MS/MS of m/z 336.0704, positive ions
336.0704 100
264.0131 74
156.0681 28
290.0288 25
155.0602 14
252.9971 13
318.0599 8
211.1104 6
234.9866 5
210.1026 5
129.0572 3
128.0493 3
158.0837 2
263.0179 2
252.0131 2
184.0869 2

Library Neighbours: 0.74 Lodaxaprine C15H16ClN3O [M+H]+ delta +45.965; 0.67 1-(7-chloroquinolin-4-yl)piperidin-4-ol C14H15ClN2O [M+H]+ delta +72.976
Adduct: [M+H]+
Formula: C15H18BrN3O
Precursor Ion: C15H19BrN3O+
Smiles: Cc1nc2nc(N3CCC(O)CC3)ccc2c(C)c1Br
Instrument: Orbitrap ID-X, MSn scans merged into one pseudo-MS2
Collision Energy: NCE 20/40/60 merged
